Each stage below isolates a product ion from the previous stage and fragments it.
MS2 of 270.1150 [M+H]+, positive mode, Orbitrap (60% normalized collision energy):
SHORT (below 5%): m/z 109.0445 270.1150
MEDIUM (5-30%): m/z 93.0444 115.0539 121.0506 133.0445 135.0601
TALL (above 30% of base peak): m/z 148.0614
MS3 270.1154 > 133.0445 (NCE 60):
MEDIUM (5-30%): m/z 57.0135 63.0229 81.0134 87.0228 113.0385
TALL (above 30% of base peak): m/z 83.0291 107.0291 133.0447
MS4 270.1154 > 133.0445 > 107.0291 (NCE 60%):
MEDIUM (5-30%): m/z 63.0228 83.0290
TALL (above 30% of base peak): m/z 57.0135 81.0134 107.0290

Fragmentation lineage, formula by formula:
C14H13FN5+ -(C5H7N5)-> C9H6F+ -(C2H2)-> C7H4F+
Identify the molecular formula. C14H12FN5. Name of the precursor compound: 8-fluoro-2-{1H-pyrazolo[3,4-d]pyrimidin-4-yl}-1,2,3,4-tetrahydroisoquinoline. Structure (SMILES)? Fc1cccc2c1CN(c1ncnc3[nH]ncc13)CC2.
